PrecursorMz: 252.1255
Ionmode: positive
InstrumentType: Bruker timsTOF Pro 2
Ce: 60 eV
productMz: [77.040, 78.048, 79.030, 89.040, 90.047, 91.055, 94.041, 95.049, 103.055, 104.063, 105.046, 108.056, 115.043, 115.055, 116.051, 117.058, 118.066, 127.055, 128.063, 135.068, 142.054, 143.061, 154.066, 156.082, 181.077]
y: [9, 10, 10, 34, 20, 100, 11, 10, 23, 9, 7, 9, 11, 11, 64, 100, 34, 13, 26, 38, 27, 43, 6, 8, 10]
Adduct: [M+H]+
Formula: C14H13N5
Smiles: n1c(C)nc2ccc(N3Cc4ccccc4C3)nn12
